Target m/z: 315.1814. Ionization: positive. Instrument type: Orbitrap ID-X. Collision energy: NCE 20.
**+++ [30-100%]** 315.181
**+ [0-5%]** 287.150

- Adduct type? [M+H]+
- Determine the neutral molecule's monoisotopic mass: 314.1743
- Possible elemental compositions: C17H22N4O2 (-0.5 ppm), C8H24FN8O2P (-0.8 ppm), C14H26ClF3N2 (+1.5 ppm), C16H26O6 (+3.8 ppm); 16 CHNOPSFCl formulas within 5 ppm
- Based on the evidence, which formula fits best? C17H22N4O2
- MS2 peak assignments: 287.150 C15H19N4O2+
- Which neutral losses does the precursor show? C2H4 (ethylene) to 287.150
- Predicted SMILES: CCOC(=O)N1CCN(c2cc(C)nn2-c2ccccc2)CC1
